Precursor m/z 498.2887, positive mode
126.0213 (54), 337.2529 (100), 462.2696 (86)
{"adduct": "[M+H-H2O]+", "formula": "C26H45NO7S", "fragments": "462.2696 C26H40NO4S+; 337.2529 C24H33O+; 126.0213 C2H8NO3S+", "rdbe": "5", "groups": "amide, alcohol, sulfonic acid, steroid-type tetracycle", "smiles": "CC(CCC(=O)NCCS(=O)(=O)O)C1CCC2C3C(O)CC4CC(O)CCC4(C)C3CC(O)C12C", "main_family": "Hominidae", "instrument": "Orbitrap ID-X", "collision_energy": "20% (normalized)"}
